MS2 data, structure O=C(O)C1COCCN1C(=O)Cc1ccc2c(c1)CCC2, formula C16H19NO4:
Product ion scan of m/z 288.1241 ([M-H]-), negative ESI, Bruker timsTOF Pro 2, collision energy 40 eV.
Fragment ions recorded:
(130.0508,100) "C5H8NO3-";(131.0856,8) "C10H11-";(157.0659,42) "C11H9O-"
CCS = 175.9
